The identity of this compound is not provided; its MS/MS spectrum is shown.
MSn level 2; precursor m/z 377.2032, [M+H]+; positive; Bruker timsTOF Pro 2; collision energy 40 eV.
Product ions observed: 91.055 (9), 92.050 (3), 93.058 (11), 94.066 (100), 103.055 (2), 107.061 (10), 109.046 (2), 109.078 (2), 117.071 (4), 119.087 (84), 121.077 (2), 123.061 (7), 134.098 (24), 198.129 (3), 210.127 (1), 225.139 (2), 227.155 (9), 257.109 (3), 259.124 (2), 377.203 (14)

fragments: 257.109 C15H14FN2O+; 123.061 C8H8F+
diagnostic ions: 109.046 = fluorobenzyl
formula: C24H25FN2O
groups: amide, benzene ring, pyridine, aryl fluoride
smiles: CCc1ccc(CN(Cc2cccnc2)C(=O)CCc2ccccc2F)cc1
name: N-[(4-ethylphenyl)methyl]-3-(2-fluorophenyl)-N-[(pyridin-3-yl)methyl]propanamide
